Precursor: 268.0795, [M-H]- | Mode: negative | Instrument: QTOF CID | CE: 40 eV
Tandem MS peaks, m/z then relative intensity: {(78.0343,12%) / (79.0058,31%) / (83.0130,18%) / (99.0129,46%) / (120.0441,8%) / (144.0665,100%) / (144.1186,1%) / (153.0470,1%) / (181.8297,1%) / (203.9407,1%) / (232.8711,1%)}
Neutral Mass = 269.0875
Candidate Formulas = C10H14F3NO4 (-2.7 ppm), C11H10F3N5 (-7.6 ppm), C7H16ClN5O4 (-8.6 ppm); 22 CHNOPSFCl formulas within 10 ppm
Formula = C10H14F3NO4
Fragments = 144.0665 C6H10NO3-, 120.0441 C7H6NO-, 99.0129 C4H2FNO-, 83.0130 C4H3O2-, 78.0343 C5H4N-
Groups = carboxylic acid; amide; morpholine; trifluoromethyl
Name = 2-[4-(4,4,4-trifluorobutanoyl)morpholin-3-yl]acetic acid
Smiles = O=C(O)CC1COCCN1C(=O)CCC(F)(F)F
